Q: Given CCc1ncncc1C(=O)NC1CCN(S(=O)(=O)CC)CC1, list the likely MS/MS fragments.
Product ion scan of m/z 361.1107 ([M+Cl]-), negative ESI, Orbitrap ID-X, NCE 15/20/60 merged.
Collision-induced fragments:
intense (above 30% of base peak): 325.1340 [C14H21N4O3S-] / 361.1108
moderate (5-30%): 93.0011 [C2H5O2S-] / 107.0610 [C6H7N2-]
faint (below 5%): 41.9980 [CNO-] / 61.9878 / 63.9619 [O2S-] / 79.0296 [C4H3N2-]
